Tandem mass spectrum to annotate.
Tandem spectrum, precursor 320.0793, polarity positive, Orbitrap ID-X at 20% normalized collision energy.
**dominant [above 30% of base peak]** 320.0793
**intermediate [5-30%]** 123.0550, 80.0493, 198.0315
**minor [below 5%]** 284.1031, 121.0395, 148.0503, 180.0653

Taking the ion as [M+H]+, the neutral mass is 320.0793 - 1.0073 = 319.0720 Da.
Of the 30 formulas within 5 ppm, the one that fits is C15H14ClN3O3 (-1.1 ppm, RDBE 10).
What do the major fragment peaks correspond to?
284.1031 C15H14N3O3+, loss of hydrogen chloride (ClH)
198.0315 C9H9ClNO2+, loss of C6H6N2O
123.0550 C6H7N2O+, loss of C9H8ClNO2
80.0493 C5H6N+, loss of C10H9ClN2O3
Substructure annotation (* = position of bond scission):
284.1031 *c1cc(OC)c(OC)cc1C=NNC(=O)c1ccncc1
198.0315 *N=Cc1cc(OC)c(OC)cc1Cl
123.0550 *NC(=O)c1ccncc1
80.0493 *c1ccncc1
The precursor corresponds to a C15H14ClN3O3 species with structure COc1cc(Cl)c(C=NNC(=O)c2ccncc2)cc1OC.
